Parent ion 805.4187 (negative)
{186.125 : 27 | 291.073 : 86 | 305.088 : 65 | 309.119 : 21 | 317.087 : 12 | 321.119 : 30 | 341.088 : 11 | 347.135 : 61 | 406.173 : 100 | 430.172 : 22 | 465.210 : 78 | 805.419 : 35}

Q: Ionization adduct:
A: [M-H]-
Q: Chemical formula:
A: C42H56F2N8O6
Q: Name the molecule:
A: Birinapant
Q: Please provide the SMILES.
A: CCC(NC(=O)C(C)NC)C(=O)N1CC(O)CC1Cc1c(-c2[nH]c3cc(F)ccc3c2CC2CC(O)CN2C(=O)C(CC)NC(=O)C(C)NC)[nH]c2cc(F)ccc12
Q: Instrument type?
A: Orbitrap ID-X
Q: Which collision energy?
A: NCE 20/45/60 merged
